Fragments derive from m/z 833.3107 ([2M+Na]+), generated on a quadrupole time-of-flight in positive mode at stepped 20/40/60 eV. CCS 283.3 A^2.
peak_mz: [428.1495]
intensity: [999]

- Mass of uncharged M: 405.1601
- Which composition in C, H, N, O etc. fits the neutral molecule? C22H20FN5O2
- Peak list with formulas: 428.1495 C22H20FN5NaO2+
